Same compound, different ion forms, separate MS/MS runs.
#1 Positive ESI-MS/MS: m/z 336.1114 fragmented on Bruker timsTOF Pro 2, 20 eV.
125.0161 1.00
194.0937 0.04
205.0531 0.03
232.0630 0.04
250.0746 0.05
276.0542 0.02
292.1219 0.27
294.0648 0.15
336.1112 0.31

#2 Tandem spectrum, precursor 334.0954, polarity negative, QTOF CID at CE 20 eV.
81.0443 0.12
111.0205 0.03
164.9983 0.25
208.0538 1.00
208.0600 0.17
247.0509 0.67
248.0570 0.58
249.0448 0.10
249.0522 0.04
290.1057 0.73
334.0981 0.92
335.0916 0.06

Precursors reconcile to 335.1041 from 336.1114 as [M+H]+; 335.1027 from 334.0954 as [M-H]-.
{"formula": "C16H18ClN3O3", "fragments": "from the [M-H]- precursor, 290.1057 C15H17ClN3O-, 248.0570 C12H11ClN3O-, 208.0538 C11H11ClNO-, 164.9983 C8H4ClNO-, 81.0443 C4H5N2-", "smiles": "CC(C)N(Cc1cccc(Cl)c1)C(=O)Cn1cc(C(=O)O)cn1"}
